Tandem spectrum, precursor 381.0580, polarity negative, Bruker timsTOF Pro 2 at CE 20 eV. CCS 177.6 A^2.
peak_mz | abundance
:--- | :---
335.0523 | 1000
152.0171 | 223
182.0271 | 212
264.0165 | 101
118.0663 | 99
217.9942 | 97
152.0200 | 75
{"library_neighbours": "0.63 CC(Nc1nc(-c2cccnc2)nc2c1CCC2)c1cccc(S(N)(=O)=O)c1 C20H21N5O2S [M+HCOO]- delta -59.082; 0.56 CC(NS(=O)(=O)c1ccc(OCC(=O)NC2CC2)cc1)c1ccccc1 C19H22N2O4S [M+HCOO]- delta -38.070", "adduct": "[M+HCOO]-", "formula": "C15H16N2O3S2", "smiles": "CC(=O)NCc1ccc(S(=O)(=O)N2CCc3ccccc32)s1"}
